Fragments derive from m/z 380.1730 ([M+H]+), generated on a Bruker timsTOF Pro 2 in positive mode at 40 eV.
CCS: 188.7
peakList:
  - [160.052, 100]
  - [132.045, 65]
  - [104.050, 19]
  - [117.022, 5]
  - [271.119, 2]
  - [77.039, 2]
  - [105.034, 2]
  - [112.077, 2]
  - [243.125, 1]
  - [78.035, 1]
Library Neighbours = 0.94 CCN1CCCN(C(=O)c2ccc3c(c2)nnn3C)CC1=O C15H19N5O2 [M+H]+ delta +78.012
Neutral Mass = 379.1644
Formula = C20H21N5O3
Precursor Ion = C20H22N5O3+
Fragments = 160.052 C8H6N3O+, 132.045 C8H6NO+, 104.050 C7H6N+
Rdbe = 13
Groups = amide; phenol; benzene ring; piperidine
Smiles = O=C(c1ccc2c(c1)nnn2C)N1CCC(C(=O)Nc2ccccc2O)CC1
